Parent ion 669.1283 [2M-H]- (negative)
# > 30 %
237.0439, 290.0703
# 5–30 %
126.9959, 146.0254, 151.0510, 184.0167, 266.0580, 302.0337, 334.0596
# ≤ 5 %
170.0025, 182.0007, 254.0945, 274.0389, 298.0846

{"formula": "C15H14ClN3O4", "smiles": "COC(=O)c1n[nH]c2c1CN(C(=O)c1cc(O)ccc1Cl)CC2", "instrument": "Bruker timsTOF Pro 2", "collision_energy": "60 eV", "ccs": "238.8"}
